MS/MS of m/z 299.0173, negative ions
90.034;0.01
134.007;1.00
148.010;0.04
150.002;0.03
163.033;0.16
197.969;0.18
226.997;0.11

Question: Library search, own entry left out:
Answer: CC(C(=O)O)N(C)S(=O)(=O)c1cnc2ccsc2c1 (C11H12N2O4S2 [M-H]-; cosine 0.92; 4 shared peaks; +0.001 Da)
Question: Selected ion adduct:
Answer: [M-H]-
Question: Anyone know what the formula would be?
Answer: C11H12N2O4S2
Question: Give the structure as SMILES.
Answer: CC(C(=O)O)N(C)S(=O)(=O)c1ccc2ncsc2c1
Question: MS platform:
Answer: Bruker timsTOF Pro 2
Question: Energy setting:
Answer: 40 eV
Question: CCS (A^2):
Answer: 163.7
